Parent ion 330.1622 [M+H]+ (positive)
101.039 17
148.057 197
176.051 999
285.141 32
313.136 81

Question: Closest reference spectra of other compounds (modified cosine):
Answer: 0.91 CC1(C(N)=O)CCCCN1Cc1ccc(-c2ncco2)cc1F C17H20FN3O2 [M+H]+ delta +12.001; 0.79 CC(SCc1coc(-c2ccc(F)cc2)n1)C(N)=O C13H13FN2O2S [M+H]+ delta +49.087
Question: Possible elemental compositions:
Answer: C13H23F4N3S (+0.1 ppm), C8H21F2N9OS (-2.6 ppm), C18H20FN3O2 (+2.9 ppm); 41 CHNOPSFCl formulas within 10 ppm
Question: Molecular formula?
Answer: C18H20FN3O2
Question: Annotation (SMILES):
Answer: NC(=O)C12CCCC1CN(Cc1ccc(-c3ncco3)cc1F)C2
Question: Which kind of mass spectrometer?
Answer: Bruker timsTOF Pro 2
Question: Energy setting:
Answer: 40 eV
Question: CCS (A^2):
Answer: 178.0
